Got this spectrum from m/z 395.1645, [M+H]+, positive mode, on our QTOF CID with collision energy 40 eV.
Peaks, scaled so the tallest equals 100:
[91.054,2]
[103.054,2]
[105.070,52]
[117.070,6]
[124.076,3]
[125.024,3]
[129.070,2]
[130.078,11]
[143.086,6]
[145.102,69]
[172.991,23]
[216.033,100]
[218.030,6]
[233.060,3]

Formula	C19H26N2O5S
Smiles	C(NC(=O)c1cc(S(=O)(=O)N(C)C)c(C)o1)C(CO)Cc1ccc(C)cc1
Name	4-(dimethylsulfamoyl)-N-{3-hydroxy-2-[(4-methylphenyl)methyl]propyl}-5-methylfuran-2-carboxamide
